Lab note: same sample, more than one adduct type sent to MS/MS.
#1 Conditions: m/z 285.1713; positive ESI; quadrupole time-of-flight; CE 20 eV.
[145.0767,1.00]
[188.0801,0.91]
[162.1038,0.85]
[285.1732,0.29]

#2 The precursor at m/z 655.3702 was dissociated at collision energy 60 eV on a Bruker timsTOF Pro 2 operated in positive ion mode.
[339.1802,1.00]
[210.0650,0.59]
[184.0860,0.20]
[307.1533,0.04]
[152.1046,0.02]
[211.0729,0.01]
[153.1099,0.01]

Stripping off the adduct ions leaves 316.1902 from 285.1713 as [M+H-CH3OH]+; 316.1905 from 655.3702 as [2M+Na]+.
Question: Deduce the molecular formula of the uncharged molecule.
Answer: C17H24N4O2
Question: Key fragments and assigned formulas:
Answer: from the [2M+Na]+ precursor, 339.1802 C17H24N4NaO2+; 307.1533 C16H20N4NaO+; 210.0650 C10H9N3NaO+
Question: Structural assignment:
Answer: COC(C)(CNC(=O)NCc1cn2cc(C)ccc2n1)C1CC1
